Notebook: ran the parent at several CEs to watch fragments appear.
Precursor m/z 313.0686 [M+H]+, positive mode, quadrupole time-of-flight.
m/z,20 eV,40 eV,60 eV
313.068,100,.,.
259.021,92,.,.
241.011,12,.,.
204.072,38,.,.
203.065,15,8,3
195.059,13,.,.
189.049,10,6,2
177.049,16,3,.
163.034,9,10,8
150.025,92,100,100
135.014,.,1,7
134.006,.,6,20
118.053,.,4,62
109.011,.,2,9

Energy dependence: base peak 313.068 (C13H17N2O3S2+) at low CE -> 150.025 (C7H6N2S+) at high CE.
fragments	259.021 C9H11N2O3S2+; 241.011 C9H9N2O2S2+; 150.025 C7H6N2S+; 134.006 C7H4NS+
formula	C13H16N2O3S2
smiles	O=S(=O)(CCOCC1CC1)Nc1nsc2ccccc12
